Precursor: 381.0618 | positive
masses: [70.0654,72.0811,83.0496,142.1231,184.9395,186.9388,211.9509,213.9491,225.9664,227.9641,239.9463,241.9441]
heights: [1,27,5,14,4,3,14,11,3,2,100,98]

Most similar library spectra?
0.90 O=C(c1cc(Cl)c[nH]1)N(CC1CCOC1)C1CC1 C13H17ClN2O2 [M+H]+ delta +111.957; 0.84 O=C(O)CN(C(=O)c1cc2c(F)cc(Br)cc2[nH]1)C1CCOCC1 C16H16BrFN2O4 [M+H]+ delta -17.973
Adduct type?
[M+H]+
Write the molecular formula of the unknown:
C17H18BrFN2O2
What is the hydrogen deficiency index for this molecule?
9
Output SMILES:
C1(N(CC2CCOC2)C(=O)c2cc3c(F)cc(Br)cc3[nH]2)CC1
Which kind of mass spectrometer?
Bruker timsTOF Pro 2
Collision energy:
40 eV
CCS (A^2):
179.5
